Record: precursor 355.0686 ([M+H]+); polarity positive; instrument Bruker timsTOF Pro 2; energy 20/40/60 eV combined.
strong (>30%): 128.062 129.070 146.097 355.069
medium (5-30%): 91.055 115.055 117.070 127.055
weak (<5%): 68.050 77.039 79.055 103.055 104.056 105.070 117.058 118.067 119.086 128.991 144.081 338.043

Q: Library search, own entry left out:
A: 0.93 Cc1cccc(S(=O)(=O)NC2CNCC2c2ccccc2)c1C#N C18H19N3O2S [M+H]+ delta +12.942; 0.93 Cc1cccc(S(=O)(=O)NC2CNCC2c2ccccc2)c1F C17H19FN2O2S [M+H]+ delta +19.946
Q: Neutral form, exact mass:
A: 354.0605
Q: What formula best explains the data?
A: C16H16ClFN2O2S
Q: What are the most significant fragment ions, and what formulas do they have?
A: 146.097 C10H12N+, 129.070 C10H9+, 128.062 C10H8+, 127.055 C10H7+, 117.070 C9H9+, 115.055 C9H7+, 103.055 C8H7+, 91.055 C7H7+
Q: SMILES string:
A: S(=O)(=O)(NC1CNCC1c1ccccc1)c1cc(F)cc(Cl)c1
